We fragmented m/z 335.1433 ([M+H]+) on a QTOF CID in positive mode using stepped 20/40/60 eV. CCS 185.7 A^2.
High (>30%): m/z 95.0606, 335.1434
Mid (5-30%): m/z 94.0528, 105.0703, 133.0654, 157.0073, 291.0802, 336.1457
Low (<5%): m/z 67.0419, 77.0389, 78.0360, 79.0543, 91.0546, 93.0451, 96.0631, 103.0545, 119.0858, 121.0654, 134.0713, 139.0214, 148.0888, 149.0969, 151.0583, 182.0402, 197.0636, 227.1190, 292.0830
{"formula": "C17H22N2O3S", "smiles": "CCOc1ccc(C(C)(C)C)cc1S(=O)(=O)Nc1ccncc1"}
